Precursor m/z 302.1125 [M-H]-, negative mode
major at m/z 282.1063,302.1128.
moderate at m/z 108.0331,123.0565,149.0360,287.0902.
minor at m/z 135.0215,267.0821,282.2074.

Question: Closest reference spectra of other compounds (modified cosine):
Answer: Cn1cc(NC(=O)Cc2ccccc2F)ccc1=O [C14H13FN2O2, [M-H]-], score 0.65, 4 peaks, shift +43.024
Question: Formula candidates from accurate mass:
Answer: C13H16F3N3O2 (+1.0 ppm), C16H15F2N3O (+4.8 ppm), C15H17N3O4 (-7.0 ppm), C9H12F3N9 (+9.9 ppm); 32 CHNOPSFCl formulas within 10 ppm
Question: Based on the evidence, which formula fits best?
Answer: C13H16F3N3O2
Question: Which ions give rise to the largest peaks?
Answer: 287.0902 C12H12F3N3O2-; 282.1063 C13H14F2N3O2-; 149.0360 C7H5N2O2-; 123.0565 C6H7N2O-; 108.0331 C5H4N2O-
Question: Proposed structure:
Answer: COc1ccc(NC(=O)N2CCCC(C(F)(F)F)C2)cn1
Question: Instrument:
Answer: Bruker timsTOF Pro 2
Question: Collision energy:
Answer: 20 eV
Question: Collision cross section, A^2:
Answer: 167.7
